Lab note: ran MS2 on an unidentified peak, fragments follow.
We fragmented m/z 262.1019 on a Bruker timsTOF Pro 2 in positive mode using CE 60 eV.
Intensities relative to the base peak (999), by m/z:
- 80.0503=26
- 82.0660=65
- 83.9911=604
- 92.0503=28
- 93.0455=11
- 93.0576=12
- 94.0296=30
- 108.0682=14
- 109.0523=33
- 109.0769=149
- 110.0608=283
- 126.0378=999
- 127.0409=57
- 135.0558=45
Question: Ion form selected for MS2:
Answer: [M+H]+
Question: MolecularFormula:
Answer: C13H15N3OS
Question: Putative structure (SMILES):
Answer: CCCc1ncc(C(=O)Nc2ccnc(C)c2)s1
Question: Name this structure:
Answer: N-(2-methylpyridin-4-yl)-2-propyl-1,3-thiazole-5-carboxamide
